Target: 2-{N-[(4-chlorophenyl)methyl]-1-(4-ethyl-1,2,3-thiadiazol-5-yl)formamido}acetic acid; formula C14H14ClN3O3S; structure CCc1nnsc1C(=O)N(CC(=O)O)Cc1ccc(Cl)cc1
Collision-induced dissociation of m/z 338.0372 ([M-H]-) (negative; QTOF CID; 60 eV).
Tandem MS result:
strong (>30%): 69.9886 85.0126 111.0016 [C4H3N2S-]
medium (5-30%): 99.0269 195.0671
CCS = 176.8
